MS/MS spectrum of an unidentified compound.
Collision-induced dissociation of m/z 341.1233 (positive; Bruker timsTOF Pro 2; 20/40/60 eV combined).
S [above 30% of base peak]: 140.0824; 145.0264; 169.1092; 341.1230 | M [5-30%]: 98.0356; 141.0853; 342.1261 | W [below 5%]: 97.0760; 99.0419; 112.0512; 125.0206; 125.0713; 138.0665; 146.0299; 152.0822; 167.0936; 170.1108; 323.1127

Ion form [M+H]+; neutral M computed as 341.1233 - 1.0073 = 340.1160.
Of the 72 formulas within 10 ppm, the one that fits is C15H15F3N4O2 (+3.9 ppm, RDBE 9).
Fragment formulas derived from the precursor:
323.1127 C15H14F3N4O+, loss of water (H2O)
152.0822 C7H10N3O+, loss of C8H6F3NO
145.0264 C7H4F3+, loss of C8H12N4O2
140.0824 C6H10N3O+, loss of C9H6F3NO
Product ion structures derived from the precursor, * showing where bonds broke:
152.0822 *CCCC(C*)c1nc(=O)[nH][nH]1
145.0264 *Cc1cc(F)c(F)cc1F
The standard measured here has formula C15H15F3N4O2 and structure O=C(Cc1cc(F)c(F)cc1F)N1CCCC(c2nc(=O)[nH][nH]2)C1.
Positional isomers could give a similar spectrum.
